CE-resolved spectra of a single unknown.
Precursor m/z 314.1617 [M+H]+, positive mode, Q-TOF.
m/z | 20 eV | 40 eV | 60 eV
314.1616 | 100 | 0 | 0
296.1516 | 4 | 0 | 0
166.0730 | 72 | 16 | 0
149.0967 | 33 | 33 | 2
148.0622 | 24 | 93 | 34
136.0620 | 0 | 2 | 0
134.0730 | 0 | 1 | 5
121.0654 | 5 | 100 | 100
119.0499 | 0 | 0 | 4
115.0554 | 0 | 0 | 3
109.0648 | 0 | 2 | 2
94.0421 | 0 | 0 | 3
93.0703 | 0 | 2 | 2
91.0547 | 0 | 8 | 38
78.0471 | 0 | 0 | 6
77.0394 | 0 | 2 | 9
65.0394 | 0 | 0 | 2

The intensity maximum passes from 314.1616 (C16H20N5O2+) at low energy to 121.0654 (C8H9O+) at high energy.
1. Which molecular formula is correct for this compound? C16H19N5O2
2. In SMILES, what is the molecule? CCC(Nc1ccc2nnc(CO)n2n1)c1ccc(OC)cc1
